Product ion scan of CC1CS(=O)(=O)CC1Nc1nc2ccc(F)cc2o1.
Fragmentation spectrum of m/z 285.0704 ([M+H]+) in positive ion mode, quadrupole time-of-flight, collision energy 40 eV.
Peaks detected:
| m/z | rel. int. |
|---|---|
| 83.030 | 6 |
| 98.041 | 5 |
| 110.041 | 4 |
| 111.025 | 7 |
| 125.052 | 4 |
| 126.036 | 4 |
| 133.033 | 35 |
| 152.039 | 5 |
| 153.046 | 100 |
| 177.047 | 3 |
| 179.062 | 8 |
